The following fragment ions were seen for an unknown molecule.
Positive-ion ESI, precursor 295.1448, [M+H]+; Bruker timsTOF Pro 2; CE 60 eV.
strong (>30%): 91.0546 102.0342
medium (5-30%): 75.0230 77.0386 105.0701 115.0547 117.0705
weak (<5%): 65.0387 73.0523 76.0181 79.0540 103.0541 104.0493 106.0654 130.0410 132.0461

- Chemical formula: C18H18N2O2
- SMILES: c1cccc(CCCNC(=O)COc2cccc(C#N)c2)c1
